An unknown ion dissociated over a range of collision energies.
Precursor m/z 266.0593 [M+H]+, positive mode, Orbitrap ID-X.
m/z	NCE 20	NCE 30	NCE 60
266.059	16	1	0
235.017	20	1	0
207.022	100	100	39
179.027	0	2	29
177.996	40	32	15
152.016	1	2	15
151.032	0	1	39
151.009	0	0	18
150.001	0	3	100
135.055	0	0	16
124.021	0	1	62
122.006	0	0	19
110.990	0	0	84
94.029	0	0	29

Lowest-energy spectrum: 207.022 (C9H7N2O2S+) on top. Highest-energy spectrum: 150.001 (C7H4NOS+) on top.
Label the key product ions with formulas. 235.017 C10H7N2O3S+, 207.022 C9H7N2O2S+, 179.027 C8H7N2OS+, 177.996 C8H4NO2S+, 152.016 C7H6NOS+, 151.032 C7H7N2S+, 151.009 C7H5NOS+, 150.001 C7H4NOS+. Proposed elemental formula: C11H11N3O3S. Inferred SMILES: CNC(=O)CNC(=O)c1cnc(-c2ccco2)s1. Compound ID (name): 2-{[2-(furan-2-yl)-1,3-thiazol-5-yl]formamido}-N-methylacetamide.
